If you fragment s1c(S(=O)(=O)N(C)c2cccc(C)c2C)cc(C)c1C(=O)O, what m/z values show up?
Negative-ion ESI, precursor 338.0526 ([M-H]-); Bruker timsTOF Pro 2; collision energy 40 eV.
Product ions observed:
abundant, 30-100%	80.979 [C4HS-] / 96.003 [C5H4S-] / 134.097 [C9H12N-] / 159.967 [C5H4O2S2-]
less abundant, 5-30%	63.961 [O2S-] / 97.013 [C5H5S-] / 294.065 [C14H16NO2S2-]
